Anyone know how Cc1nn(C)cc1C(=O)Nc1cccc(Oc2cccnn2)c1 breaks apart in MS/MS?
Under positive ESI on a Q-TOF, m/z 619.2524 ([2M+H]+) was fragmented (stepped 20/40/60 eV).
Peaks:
above 30% of base peak at m/z 97.076 [C5H9N2+] 123.056 [C6H7N2O+] 310.131 [C16H16N5O2+].
5-30% at m/z 214.062 [C11H8N3O2+].
below 5% at m/z 292.122 [C16H14N5O+].
CCS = 238.8
